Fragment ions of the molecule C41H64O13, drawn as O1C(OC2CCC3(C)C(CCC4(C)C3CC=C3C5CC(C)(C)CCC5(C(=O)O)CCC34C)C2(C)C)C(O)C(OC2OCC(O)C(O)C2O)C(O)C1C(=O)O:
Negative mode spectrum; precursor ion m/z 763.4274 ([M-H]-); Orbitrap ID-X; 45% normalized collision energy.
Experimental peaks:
m/z          intensity    assignment
59.013       60           C2H3O2-
71.013       61           C3H3O2-
75.008       40           C2H3O3-
83.013       33           C4H3O2-
85.029       90           C4H5O2-
89.024       77           C3H5O3-
95.013       55           C5H3O2-
99.008       48           C4H3O3-
111.008      65           C5H3O3-
113.024      100          C5H5O3-
139.003      48           C6H3O4-
453.339      30
455.351      71           C30H47O3-
483.345      39           C31H47O4-
551.374      69           C35H51O5-
569.385      57           C35H53O6-
